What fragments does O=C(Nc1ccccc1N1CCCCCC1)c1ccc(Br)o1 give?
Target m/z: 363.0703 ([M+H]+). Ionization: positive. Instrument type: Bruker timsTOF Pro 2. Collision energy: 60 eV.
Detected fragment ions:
strong (30-100%): 119.0612 [C7H7N2+],157.0770 [C10H9N2+],172.9238 [C5H2BrO2+]
medium (5-30%): 116.9341 [C3H2Br+],130.0662 [C9H8N+],132.0688 [C8H8N2+],145.0773 [C9H9N2+],147.0926 [C9H11N2+],156.0688 [C10H8N2+],168.0690 [C11H8N2+]
Ion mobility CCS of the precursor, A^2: 176.1
